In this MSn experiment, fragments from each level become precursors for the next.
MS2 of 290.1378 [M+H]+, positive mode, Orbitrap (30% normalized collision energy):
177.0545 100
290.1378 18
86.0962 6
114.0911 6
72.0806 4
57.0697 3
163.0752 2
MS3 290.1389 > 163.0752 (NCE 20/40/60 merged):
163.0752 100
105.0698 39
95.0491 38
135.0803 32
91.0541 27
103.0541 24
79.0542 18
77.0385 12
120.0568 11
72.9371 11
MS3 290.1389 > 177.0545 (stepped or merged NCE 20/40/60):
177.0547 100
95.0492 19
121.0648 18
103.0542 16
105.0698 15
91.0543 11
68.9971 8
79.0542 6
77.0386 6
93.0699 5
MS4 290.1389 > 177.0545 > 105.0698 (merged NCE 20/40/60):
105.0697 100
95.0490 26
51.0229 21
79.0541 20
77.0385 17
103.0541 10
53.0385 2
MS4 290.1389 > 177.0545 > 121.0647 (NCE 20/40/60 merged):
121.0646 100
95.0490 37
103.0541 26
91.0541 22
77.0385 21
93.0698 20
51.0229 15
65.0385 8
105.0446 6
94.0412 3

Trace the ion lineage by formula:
C16H20NO4+ -(C6H9NO2)-> C10H11O2+
C16H20NO4+ -(C6H11NO)-> C10H9O3+ -(C2O2)-> C8H9O+
- Molecular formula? C16H19NO4
- Compound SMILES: Cc1cc(=O)oc2cc(OCC(=O)NCC(C)C)ccc12
- Name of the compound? N-isobutyl-2-((4-methyl-2-oxo-2H-chromen-7-yl)oxy)acetamide
